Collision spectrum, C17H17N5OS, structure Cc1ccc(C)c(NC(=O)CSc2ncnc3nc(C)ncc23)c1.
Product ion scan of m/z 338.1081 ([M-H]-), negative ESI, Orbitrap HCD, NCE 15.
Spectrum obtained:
> 161.0459		0.166
> 177.0230		0.299 C7H5N4S-
> 191.0387		0.115 C8H7N4S-
> 264.1241		1.000
> 338.1070		0.137 C17H16N5OS-
